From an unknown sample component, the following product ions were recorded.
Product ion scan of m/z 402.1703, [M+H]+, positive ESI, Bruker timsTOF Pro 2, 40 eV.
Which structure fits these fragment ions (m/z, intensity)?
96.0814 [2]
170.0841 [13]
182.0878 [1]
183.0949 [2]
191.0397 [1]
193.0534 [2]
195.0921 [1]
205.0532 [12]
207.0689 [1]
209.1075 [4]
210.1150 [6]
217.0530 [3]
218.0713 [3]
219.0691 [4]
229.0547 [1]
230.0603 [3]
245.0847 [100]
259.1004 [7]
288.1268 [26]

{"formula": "C20H24ClN5O2", "groups": "methoxy, tertiary amine, benzene ring, pyrazole, aryl chloride", "smiles": "COCc1noc(CN2Cc3cnn(-c4ccccc4Cl)c3CC(C)(C)C2)n1"}
